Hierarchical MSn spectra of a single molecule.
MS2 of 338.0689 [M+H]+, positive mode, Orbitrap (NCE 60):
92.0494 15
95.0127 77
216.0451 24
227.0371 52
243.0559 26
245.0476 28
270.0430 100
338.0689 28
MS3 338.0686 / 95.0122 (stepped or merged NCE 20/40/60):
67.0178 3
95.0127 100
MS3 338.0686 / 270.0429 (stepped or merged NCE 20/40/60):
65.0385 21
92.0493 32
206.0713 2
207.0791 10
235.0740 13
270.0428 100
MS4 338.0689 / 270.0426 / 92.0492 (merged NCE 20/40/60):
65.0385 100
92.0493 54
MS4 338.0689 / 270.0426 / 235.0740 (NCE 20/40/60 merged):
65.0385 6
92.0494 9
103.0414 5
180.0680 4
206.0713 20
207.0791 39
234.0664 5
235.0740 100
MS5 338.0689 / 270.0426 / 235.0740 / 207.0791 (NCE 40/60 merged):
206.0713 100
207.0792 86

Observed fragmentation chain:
C18H13ClN3O2+, minus C13H10ClN3 gives C5H3O2+
C18H13ClN3O2+, minus C4H4O gives C14H9ClN3O+, minus C8H3ClN2O gives C6H6N+
C18H13ClN3O2+, minus C4H4O gives C14H9ClN3O+, minus Cl gives C14H9N3O+, minus CO gives C13H9N3+
Formula	C18H12ClN3O2
Name	N-[3-(1H-benzimidazol-2-yl)-4-chlorophenyl]-2-furamide
Smiles	O=C(Nc1ccc(Cl)c(-c2nc3ccccc3[nH]2)c1)c1ccco1
